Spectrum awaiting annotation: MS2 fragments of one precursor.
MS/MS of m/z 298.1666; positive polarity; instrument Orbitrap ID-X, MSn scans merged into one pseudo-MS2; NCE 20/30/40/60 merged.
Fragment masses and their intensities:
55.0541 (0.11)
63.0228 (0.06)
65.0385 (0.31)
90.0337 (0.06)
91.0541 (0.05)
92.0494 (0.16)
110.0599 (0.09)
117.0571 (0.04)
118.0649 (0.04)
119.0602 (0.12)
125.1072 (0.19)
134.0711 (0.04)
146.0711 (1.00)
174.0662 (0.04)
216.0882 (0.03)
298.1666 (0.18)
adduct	[M+H]+
precursor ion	C16H20N5O+
fragments	146.0711 C8H8N3+, 125.1072 C7H13N2+, 119.0602 C7H7N2+
formula	C16H19N5O
groups	pyridine; pyrazole
smiles	Cc1cnc2c(cnn2Cc2nc(C3CCCCC3)no2)c1
